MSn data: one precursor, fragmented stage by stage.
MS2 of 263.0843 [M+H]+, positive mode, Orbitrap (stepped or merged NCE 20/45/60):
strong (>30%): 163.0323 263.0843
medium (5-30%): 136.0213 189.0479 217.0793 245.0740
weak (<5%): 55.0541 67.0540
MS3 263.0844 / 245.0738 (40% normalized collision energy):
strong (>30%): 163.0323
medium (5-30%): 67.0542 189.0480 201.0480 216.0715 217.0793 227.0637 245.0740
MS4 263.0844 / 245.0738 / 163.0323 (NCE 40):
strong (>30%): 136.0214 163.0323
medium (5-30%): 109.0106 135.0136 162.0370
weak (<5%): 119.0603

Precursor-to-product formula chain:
C13H15N2O2S+, minus H2O gives C13H13N2OS+, minus C5H6O gives C8H7N2S+
Formula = C13H14N2O2S
Smiles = O=C(O)C1CCN(c2nc3ccccc3s2)CC1
Name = 1-(1,3-benzothiazol-2-yl)piperidine-4-carboxylic acid
